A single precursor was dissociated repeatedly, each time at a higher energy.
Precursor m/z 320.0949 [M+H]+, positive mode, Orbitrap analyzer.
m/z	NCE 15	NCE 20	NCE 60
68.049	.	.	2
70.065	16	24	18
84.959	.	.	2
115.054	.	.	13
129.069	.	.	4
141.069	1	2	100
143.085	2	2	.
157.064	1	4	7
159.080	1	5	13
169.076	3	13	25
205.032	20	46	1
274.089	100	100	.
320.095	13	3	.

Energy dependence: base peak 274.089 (C15H16NO2S+) at low CE -> 141.069 (C11H9+) at high CE.
- Which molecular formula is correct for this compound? C16H17NO4S
- Structure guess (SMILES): Cc1ccc(S(=O)(=O)N2CCCC2C(=O)O)c2ccccc12
